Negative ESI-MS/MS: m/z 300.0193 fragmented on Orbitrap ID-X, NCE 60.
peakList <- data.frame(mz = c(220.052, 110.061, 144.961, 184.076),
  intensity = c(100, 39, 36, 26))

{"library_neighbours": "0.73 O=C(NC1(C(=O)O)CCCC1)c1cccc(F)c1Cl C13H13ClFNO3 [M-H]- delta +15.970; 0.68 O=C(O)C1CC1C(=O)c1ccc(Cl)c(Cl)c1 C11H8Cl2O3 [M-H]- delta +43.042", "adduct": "[M-H]-", "formula": "C13H13Cl2NO3", "fragments": "220.052 C12H11ClNO-; 184.076 C12H10NO-; 144.961 C6H3Cl2-; 110.061 C6H8NO-", "smiles": "c1c(Cl)c(Cl)cc(C(=O)O)c1C(=O)N1CCCCC1"}
